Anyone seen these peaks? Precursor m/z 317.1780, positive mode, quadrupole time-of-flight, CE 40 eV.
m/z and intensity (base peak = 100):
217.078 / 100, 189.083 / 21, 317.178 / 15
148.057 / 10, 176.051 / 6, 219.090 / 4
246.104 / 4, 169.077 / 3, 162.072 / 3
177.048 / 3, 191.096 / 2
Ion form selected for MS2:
[M+H]+
Molecular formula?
C17H21FN4O
Elucidated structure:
c1(-n2nc(C)cc2C)ccc(C(=O)N2CCNC(C)C2)cc1F
